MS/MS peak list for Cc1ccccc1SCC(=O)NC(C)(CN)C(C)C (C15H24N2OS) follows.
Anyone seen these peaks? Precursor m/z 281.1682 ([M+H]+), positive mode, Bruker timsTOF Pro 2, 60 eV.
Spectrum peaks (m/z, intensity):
[77.039,25] C6H5+
[83.086,15] C6H11+
[91.055,100] C7H7+
[93.070,47] C7H9+
[105.071,43]
[134.019,47] C8H6S+
[137.042,93] C8H9S+
[149.041,18] C9H9S+
CCS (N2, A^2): 164.6
